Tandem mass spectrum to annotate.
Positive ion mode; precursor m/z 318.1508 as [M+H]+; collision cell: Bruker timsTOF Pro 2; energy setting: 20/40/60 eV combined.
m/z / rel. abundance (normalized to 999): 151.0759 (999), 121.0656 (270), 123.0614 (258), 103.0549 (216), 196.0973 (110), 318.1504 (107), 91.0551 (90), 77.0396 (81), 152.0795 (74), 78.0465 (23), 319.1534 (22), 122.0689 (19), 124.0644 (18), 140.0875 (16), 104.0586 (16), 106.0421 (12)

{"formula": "C18H20FNO3", "smiles": "COc1ccc(CC(=O)NC(C)c2cccc(F)c2)c(OC)c1"}
